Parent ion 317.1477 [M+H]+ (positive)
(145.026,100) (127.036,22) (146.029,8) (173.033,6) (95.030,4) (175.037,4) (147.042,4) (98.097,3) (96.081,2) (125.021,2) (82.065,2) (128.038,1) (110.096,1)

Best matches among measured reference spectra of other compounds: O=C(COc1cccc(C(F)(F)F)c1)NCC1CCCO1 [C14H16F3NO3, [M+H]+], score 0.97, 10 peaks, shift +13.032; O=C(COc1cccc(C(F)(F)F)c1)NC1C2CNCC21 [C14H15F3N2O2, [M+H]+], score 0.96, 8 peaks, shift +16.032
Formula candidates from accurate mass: C15H19F3N2O2 (+1.8 ppm), C13H24N4OS2 (+4.0 ppm), C11H26FN2O3PS (+5.8 ppm), C10H22F2N4O3S (+7.5 ppm), C10H17F5N6 (-9.7 ppm); 42 CHNOPSFCl formulas within 10 ppm
Proposed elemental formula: C15H19F3N2O2
Write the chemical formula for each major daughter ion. 175.037 C8H6F3O+; 147.042 C7H6F3+; 145.026 C7H4F3+; 98.097 C6H12N+
Output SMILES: CC1CC(N)CCN1C(=O)COc1cccc(C(F)(F)F)c1
Instrument: Bruker timsTOF Pro 2
Energy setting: 60 eV
Collision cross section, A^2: 166.8
